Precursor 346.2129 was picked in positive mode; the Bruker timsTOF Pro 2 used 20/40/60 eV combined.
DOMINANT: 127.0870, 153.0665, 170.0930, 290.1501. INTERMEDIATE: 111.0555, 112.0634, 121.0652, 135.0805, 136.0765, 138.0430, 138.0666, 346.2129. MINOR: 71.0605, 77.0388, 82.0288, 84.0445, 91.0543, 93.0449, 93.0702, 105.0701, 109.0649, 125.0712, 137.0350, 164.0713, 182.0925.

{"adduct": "[M+H]+", "neutral_mass": "345.2052", "diagnostic_ions": "91.0543 = benzyl/tropylium; 77.0388 = phenyl", "formula": "C19H27N3O3", "groups": "amide; methoxy; benzene ring; pyrazole", "smiles": "COc1c(C(=O)NCc2ccc(C)cc2OC(C)(C)C)c(C)nn1C"}
